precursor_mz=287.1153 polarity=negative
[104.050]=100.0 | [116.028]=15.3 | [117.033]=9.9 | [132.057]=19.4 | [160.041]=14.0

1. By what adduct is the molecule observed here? [M-H]-
2. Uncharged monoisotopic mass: 288.1222
3. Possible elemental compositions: C13H24Cl2F2 (+0.9 ppm), C14H16N4O3 (+1.2 ppm), C7H21FN6OS2 (+8.1 ppm), C8H21ClN4O5 (+8.8 ppm); 29 CHNOPSFCl formulas within 10 ppm
4. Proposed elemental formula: C14H16N4O3
5. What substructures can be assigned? carboxylic acid, amide, pyrrolidine, pyrazole, pyrimidine
6. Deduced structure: Cc1nn2cccnc2c1C(=O)N1CCC(C)(C(=O)O)C1
7. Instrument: Bruker timsTOF Pro 2
8. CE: 60 eV
9. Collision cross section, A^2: 182.3
